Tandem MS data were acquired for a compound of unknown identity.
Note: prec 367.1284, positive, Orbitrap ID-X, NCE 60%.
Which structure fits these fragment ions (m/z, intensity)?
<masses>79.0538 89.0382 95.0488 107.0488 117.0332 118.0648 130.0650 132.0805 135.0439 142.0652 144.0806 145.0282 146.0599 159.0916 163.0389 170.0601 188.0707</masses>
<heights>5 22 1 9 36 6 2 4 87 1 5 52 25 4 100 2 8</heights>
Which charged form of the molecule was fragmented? [M+H]+. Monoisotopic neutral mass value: 366.1216. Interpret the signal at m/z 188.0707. C11H10NO2+. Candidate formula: C20H18N2O5. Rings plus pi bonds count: 13. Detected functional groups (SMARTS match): carboxylic acid; amide; phenol; benzene ring; indole. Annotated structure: O=C(C=Cc1ccc(O)c(O)c1)NC(Cc1c[nH]c2ccccc12)C(=O)O. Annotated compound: N-Caffeoyltryptophan.
